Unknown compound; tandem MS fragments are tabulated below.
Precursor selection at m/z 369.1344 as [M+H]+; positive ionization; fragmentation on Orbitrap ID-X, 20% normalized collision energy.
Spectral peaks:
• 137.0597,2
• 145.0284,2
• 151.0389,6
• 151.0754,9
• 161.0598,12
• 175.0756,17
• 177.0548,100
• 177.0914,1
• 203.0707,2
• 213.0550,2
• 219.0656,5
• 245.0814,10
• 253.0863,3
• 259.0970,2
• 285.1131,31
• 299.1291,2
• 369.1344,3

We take [M+H]+, so the intact neutral weighs 369.1344 - 1.0073 = 368.1271 Da.
Even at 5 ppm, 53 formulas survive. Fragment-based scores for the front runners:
C9H23F2N4O7P -0.3 ppm, 89%
C14H20N6O4S +1.2 ppm, 100%
C21H20O6 +3.1 ppm, 100%
Rather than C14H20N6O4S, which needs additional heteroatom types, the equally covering C21H20O6 is selected (+3.1 ppm, RDBE 12).
Can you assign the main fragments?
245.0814 C14H13O4+, loss of C7H8O2
219.0656 C12H11O4+, loss of C9H10O2
177.0548 C10H9O3+, loss of C11H12O3; feruloyl acylium
175.0756 C11H11O2+, loss of C10H10O4
161.0598 C10H9O2+, loss of C11H12O4
151.0754 C9H11O2+, loss of C12H10O4
Chemical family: Linear diarylheptanoids
Family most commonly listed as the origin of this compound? Zingiberaceae
Spectrum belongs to curcumin (C21H20O6); structure given as COc1cc(C=CC(=O)CC(=O)C=Cc2ccc(O)c(OC)c2)ccc1O.
